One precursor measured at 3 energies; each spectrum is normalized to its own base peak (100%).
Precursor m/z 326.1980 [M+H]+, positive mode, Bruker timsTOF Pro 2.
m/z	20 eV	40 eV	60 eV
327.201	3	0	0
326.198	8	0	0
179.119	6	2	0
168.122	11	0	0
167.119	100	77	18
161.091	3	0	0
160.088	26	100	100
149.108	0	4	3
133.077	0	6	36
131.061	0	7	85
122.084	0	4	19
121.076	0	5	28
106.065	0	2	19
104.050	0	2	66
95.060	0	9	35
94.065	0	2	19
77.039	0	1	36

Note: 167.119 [C9H15N2O+] is the top peak at low CE, replaced by 160.088 [C9H10N3+] once the energy is high.
Exercise: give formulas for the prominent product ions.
167.119 C9H15N2O+, 160.088 C9H10N3+, 133.077 C8H9N2+, 131.061 C8H7N2+, 122.084 C7H10N2+, 121.076 C7H9N2+, 106.065 C7H8N+, 104.050 C7H6N+
Write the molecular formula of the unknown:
C18H23N5O
What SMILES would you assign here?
c1(C)cc(C)c(C#N)c(NCC2CCCOC2c2ccnn2C)n1
